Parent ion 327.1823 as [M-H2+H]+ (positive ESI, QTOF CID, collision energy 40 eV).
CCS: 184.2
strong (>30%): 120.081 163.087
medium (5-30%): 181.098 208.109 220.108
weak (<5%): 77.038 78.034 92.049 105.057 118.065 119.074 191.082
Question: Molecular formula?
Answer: C18H24N4O2
Question: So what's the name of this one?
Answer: (2S,3S)-N-methyl-N-[(pyridin-4-yl)methyl]-2-(1,3,5-trimethyl-1H-pyrazol-4-yl)oxolane-3-carboxamide
Question: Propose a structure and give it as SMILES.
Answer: Cc1nn(C)c(C)c1C1OCCC1C(=O)N(C)Cc1ccncc1
